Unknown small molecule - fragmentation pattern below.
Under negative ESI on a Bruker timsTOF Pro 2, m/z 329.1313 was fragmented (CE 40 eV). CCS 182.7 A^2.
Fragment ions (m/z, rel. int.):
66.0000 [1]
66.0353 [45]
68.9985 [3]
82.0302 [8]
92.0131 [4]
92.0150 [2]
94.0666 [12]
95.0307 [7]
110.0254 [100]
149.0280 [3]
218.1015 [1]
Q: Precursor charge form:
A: [M-H]-
Q: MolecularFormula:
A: C18H19FN2O3
Q: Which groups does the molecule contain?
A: amide, benzene ring, furan, aryl fluoride
Q: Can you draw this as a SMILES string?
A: NC(=O)c1ccc(C(=O)NC(c2ccc(F)cc2)C2CCCC2)o1
